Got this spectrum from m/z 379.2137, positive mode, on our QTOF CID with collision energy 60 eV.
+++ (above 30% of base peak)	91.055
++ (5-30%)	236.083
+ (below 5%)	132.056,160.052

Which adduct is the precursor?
[M+H]+
Formula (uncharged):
C22H26N4O2
Formula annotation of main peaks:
236.083 C14H10N3O+, 160.052 C8H6N3O+, 91.055 C7H7+
Proposed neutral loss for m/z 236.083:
C8H17NO
Molecular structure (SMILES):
CCOC1CC(CCNC(=O)c2cnc3c(cnn3Cc3ccccc3)c2)C1
